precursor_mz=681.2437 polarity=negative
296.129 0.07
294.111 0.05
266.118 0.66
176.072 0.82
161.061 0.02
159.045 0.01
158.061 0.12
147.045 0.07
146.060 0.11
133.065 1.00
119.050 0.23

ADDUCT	[2M-H]-
FORMULA	C19H19NO5
FRAGMENTS	266.118 C17H16NO2-; 176.072 C10H10NO2-; 133.065 C9H9O-
GROUPS	carboxylic acid; amide; methoxy; benzene ring
SMILES	COc1ccc(CNC(=O)C2COc3ccccc3C2)cc1C(=O)O
INSTRUMENT	Bruker timsTOF Pro 2
COLLISION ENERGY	60 eV
CCS	253.8
